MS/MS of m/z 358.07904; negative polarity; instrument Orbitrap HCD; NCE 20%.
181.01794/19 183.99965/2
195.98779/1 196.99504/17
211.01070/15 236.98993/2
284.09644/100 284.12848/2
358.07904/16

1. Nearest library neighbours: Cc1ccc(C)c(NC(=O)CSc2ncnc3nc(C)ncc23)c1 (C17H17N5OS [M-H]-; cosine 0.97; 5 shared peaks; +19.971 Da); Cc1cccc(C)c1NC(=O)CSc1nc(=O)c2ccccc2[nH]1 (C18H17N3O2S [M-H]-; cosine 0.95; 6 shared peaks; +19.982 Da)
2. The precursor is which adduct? [M-H]-
3. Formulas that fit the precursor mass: C11H18FNO11 (-0.2 ppm), C13H21ClF2NO4P (-0.5 ppm), C16H17N5OS2 (-3.2 ppm), C10H16F3N5O4S (-3.3 ppm), C16H23ClNO2PS (-3.5 ppm); 52 CHNOPSFCl formulas within 5 ppm
4. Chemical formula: C16H17N5OS2
5. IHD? 11
6. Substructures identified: amide, nitrile, thioether, benzene ring, pyrimidine
7. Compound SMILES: CSc1nc(N)nc(SCC(=O)Nc2c(C)cccc2C)c1C#N
